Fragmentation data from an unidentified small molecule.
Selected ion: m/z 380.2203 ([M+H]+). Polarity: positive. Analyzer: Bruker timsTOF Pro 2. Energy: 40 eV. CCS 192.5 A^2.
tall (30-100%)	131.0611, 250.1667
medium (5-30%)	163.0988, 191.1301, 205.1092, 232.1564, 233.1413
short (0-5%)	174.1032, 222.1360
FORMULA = C20H25N7O
SMILES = CNC(=O)c1nc(C)c(C)c(N2CCC(NCc3cccc4cn[nH]c34)C2)n1
NAME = 4-[(3R)-3-{[(1H-indazol-7-yl)methyl]amino}pyrrolidin-1-yl]-N,5,6-trimethylpyrimidine-2-carboxamide
